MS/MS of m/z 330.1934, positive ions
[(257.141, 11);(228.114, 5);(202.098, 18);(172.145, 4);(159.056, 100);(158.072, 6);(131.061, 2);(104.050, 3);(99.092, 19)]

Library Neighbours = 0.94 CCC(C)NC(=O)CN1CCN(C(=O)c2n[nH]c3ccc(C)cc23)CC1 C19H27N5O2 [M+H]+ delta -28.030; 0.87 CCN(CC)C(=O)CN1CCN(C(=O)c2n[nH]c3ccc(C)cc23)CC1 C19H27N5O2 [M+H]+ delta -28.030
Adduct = [M+H]+
Neutral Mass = 329.1852
Formula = C17H23N5O2
Rdbe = 9
Smiles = C1CN(C(=O)c2n[nH]c3ccc(C)cc23)CCN1CC(=O)NCC
Instrument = Bruker timsTOF Pro 2
Collision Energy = 40 eV
